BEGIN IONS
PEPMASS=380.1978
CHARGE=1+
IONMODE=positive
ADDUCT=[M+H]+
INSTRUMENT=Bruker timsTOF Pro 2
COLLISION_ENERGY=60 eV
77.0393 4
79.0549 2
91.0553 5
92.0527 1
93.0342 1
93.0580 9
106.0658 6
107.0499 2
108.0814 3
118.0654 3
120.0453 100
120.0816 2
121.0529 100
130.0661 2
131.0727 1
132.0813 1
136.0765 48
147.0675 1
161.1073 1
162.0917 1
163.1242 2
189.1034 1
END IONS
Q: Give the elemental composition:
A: C22H25N3O3
Q: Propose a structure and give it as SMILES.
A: COc1ccccc1N1CC(C(=O)N2CCN(c3ccccc3)CC2)CC1=O
